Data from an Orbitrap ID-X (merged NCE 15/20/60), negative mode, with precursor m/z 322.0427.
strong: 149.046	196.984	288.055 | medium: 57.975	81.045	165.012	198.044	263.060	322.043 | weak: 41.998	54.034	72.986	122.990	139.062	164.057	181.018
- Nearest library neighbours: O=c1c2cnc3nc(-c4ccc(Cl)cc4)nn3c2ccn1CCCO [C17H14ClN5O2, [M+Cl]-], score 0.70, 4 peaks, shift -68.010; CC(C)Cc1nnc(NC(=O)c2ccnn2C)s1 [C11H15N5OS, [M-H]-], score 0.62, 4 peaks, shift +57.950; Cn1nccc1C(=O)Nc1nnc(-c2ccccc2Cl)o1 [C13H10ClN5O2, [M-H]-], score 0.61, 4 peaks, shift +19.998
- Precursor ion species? [M-H]-
- Possible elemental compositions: C7H13F4N5OS2 (+0.7 ppm), C10H4F3N9O (+2.7 ppm), C12H13N5O2S2 (-3.4 ppm), C8H15F2NO8S (+4.1 ppm); 43 CHNOPSFCl formulas within 5 ppm
- Based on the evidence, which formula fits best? C12H13N5O2S2
- Formula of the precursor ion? C12H12N5O2S2-
- Identify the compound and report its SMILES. Cn1nccc1C(=O)NC(=S)NNC(=O)Cc1cccs1
- Compound: 1-methyl-N-{[2-(2-thienylacetyl)hydrazino]carbothioyl}-1H-pyrazole-5-carboxamide
